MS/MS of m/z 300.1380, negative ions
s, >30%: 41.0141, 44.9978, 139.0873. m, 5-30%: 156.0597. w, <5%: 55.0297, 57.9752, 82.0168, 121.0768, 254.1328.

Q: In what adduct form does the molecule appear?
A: [M+HCOO]-
Q: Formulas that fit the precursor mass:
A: C10H23FNO3P (-0.6 ppm), C9H19F2N3O3 (+1.4 ppm), C12H21N3OS (-2.9 ppm); 6 CHNOPSFCl formulas within 5 ppm
Q: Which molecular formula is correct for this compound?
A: C12H21N3OS
Q: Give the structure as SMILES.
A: CC(C)(C)c1nsc(NCC2(O)CCCC2)n1
Q: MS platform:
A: Orbitrap ID-X
Q: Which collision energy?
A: 60% (normalized)
